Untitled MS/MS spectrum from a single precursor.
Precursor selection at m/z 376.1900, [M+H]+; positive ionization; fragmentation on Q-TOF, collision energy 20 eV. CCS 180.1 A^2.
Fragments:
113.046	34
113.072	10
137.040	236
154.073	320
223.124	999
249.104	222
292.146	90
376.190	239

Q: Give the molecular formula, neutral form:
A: C17H22FN7O2
Q: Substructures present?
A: amide, urea, benzene ring, piperazine, aryl fluoride
Q: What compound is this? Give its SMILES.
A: Cc1ccc(C(=O)N2CCN(C(=O)NC(C)c3nnnn3C)CC2)cc1F
